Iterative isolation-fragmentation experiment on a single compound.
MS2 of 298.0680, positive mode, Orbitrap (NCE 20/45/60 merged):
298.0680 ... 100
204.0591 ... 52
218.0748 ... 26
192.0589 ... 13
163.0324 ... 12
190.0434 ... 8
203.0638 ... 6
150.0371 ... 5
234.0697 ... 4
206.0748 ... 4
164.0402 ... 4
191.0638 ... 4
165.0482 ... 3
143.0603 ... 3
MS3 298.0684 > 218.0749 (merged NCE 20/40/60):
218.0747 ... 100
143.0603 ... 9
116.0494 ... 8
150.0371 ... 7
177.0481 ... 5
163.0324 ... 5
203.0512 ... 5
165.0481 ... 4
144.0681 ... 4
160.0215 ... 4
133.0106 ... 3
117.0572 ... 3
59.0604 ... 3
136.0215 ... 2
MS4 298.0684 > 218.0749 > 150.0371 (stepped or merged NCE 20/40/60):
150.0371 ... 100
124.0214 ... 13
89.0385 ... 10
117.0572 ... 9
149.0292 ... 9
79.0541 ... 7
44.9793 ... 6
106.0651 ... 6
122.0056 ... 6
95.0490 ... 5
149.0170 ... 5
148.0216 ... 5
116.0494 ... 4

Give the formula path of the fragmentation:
C12H16N3O2S2+ -(CH4O2S)-> C11H12N3S+
What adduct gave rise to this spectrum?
[M+H]+
Formula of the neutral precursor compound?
C12H15N3O2S2
Any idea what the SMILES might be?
Cc1nc(N2CC(S(C)(=O)=O)C2)c2c(C)csc2n1
